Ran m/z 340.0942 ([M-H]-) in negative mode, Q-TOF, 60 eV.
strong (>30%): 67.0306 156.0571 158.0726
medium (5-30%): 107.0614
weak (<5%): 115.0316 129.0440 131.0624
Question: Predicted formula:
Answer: C15H17F2N3O2S
Question: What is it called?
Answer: 1-(3,3-difluorocyclopentyl)-N-[3-(1H-imidazol-1-yl)phenyl]methanesulfonamide
Question: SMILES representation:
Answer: O=S(=O)(CC1CCC(F)(F)C1)Nc1cccc(-n2ccnc2)c1
